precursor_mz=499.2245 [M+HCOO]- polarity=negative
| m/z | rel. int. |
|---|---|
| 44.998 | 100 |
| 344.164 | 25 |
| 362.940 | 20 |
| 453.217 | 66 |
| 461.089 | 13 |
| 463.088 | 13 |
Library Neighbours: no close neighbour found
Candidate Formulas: C22H30N8OS (-0.1 ppm), C13H34Cl2F2N10O (+0.2 ppm), C29H30N2O3 (+1.4 ppm), C17H30F4N8S (+2.8 ppm), C23H32F2N2O5 (-3.6 ppm); 73 CHNOPSFCl formulas within 5 ppm
Formula: C29H30N2O3
Smiles: Cc1ccc(C(NC(=O)Cc2ccc(OCc3c(C)noc3C)cc2)c2ccccc2)c(C)c1
Instrument: Orbitrap ID-X
Collision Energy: NCE 15%
